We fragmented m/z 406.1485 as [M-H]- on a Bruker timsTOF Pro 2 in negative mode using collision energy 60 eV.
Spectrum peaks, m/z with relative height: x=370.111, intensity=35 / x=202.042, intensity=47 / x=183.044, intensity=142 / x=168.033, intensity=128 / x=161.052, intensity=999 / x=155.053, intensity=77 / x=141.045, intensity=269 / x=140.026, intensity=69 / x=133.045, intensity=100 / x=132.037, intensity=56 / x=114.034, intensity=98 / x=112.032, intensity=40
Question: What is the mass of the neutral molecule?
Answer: 407.1558
Question: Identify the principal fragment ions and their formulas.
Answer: 183.044 C10H5N3O-; 161.052 C9H6FN2-; 141.045 C9H5N2-
Question: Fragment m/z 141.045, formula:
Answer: C9H5N2-
Question: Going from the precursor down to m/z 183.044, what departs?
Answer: C12H13F2N2
Question: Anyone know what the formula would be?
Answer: C22H19F2N5O
Question: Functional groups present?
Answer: amide; benzene ring; pyrazole; aryl fluoride
Question: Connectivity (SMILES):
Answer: Cc1cnn(-c2ccc(C(C)NC(=O)c3c[nH]nc3-c3ccccc3F)cc2F)c1
